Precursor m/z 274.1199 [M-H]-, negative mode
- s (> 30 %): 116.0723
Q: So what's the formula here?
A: C14H17N3O3
Q: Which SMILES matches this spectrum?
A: CCN(C(=O)Cc1cnn2ccccc12)C(C)C(=O)O
Q: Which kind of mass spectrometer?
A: Bruker timsTOF Pro 2
Q: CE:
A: 40 eV
Q: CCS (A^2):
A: 165.8
